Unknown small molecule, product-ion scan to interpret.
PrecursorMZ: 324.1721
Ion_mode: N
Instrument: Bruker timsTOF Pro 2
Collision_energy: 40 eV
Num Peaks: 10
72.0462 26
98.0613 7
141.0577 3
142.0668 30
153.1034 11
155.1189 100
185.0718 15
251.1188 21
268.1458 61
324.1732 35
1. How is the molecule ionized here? [M-H]-
2. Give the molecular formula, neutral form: C19H23N3O2
3. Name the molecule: N-[1-(5-phenyl-1H-pyrrole-2-carbonyl)piperidin-4-yl]propanamide
4. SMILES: CCC(=O)NC1CCN(C(=O)c2ccc(-c3ccccc3)[nH]2)CC1
